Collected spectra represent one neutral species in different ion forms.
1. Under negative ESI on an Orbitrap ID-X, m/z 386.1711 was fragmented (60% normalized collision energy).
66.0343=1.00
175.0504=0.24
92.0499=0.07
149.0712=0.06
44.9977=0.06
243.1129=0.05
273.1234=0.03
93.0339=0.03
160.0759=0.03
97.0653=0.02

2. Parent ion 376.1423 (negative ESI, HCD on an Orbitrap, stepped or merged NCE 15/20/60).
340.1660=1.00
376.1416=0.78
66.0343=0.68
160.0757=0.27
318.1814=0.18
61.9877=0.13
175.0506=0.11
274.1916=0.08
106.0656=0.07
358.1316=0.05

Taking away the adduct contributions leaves 341.1729 from 386.1711 as [M+HCOO]-, 341.1729 from 376.1423 as [M+Cl]-.
Which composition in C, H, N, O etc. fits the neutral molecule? C19H23N3O3. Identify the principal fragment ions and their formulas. from the [M+HCOO]- precursor, 243.1129 C14H15N2O2-, 175.0504 C9H7N2O2-, 149.0712 C8H9N2O-, 92.0499 C6H6N-, 66.0343 C4H4N-. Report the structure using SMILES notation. CNC(=O)c1cccc(NC(=O)CC2(n3cccc3)CCOCC2)c1. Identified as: N-methyl-3-({[4-(1H-pyrrol-1-yl)tetrahydro-2H-pyran-4-yl]acetyl}amino)benzamide.
